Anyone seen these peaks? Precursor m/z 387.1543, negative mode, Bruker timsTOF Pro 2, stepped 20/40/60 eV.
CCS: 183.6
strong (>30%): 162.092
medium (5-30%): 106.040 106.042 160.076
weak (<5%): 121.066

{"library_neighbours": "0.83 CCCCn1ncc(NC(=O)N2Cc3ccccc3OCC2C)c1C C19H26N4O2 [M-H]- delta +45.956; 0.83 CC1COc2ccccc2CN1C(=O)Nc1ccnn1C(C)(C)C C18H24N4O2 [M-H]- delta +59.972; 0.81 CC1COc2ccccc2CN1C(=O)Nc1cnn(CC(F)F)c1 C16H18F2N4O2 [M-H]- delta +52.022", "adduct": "[M+HCOO]-", "formula": "C17H21F3N2O2", "precursor_ion": "C18H22F3N2O4-", "fragments": "162.092 C10H12NO-; 160.076 C10H10NO-; 106.042 C7H6O-", "smiles": "CC1COc2ccccc2CN1C(=O)NCC1(C(F)(F)F)CCC1"}
